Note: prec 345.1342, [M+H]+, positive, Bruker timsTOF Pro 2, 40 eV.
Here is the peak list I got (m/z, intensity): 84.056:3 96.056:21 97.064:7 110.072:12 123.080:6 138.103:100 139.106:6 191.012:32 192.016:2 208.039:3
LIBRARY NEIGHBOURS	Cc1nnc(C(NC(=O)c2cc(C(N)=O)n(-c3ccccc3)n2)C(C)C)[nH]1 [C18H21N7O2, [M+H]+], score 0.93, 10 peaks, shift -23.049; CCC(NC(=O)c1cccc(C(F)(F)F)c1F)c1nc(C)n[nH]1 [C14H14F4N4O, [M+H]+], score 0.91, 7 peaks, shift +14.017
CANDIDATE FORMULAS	C15H16F4N4O (+2.6 ppm), C10H25N4O5PS (-4.1 ppm), C16H24O6S (-7.1 ppm), C14H18F2N4O4 (-7.8 ppm), C10H19F3N6O2S (+7.8 ppm); 74 CHNOPSFCl formulas within 10 ppm
FORMULA	C15H16F4N4O
FRAGMENTS	191.012 C8H3F4O+, 138.103 C7H12N3+, 96.056 C4H6N3+
SMILES	c1ccc(C(=O)NC(c2nnc(C)[nH]2)C(C)C)c(F)c1C(F)(F)F
